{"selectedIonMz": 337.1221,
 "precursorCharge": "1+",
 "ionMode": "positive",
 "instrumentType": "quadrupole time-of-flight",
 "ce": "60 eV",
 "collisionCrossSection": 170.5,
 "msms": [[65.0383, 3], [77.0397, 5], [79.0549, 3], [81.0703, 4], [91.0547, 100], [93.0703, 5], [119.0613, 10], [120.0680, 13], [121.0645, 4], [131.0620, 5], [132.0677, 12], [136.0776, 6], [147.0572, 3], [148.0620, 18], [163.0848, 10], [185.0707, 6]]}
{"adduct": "[M+H]+", "formula": "C16H20N2O4S", "smiles": "n1c(Cc2ccccc2OC)noc1CC1CCCS(=O)(=O)C1"}
